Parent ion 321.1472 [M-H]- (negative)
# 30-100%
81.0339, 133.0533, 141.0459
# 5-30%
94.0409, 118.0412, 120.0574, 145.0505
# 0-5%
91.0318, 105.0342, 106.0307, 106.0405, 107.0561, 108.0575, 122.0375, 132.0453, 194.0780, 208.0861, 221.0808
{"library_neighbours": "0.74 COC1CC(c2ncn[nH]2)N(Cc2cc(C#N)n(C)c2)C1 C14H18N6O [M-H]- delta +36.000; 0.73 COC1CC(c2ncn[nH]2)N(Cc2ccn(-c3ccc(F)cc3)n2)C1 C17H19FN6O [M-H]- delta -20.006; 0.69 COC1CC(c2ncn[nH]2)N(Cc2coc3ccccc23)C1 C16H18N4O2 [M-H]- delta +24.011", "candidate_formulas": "C19H21F3O (+0.1 ppm), C17H18N6O (+0.8 ppm), C15H23N4O2P (-4.3 ppm), C12H18F4N6 (+4.9 ppm), C13H26N2O5S (-5.5 ppm); 39 CHNOPSFCl formulas within 10 ppm", "formula": "C17H18N6O", "smiles": "C1C(OC)CN(Cc2cn3ccccc3c2C#N)C1c1ncn[nH]1", "instrument": "Bruker timsTOF Pro 2", "collision_energy": "60 eV", "ccs": "178.5"}
